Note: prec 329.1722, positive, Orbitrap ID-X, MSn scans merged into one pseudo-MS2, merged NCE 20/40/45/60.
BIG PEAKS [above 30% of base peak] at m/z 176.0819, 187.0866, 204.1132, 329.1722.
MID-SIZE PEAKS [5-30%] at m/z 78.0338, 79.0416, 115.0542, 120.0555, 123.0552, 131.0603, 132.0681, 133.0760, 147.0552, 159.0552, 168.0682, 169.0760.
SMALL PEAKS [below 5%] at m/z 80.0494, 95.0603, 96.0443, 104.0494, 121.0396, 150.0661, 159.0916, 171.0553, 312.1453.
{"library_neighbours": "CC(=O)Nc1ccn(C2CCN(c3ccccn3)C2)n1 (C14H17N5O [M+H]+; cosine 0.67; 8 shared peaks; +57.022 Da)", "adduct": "[M+H]+", "formula": "C16H20N6O2", "rdbe": "10", "smiles": "CNC(=O)c1ccn(C2CCCN(c3ccncc3C(N)=O)C2)n1"}
